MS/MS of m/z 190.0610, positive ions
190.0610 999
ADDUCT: [M+H]+
FORMULA: C9H7N3O2
INSTRUMENT: Orbitrap ID-X
COLLISION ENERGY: 20% (normalized)
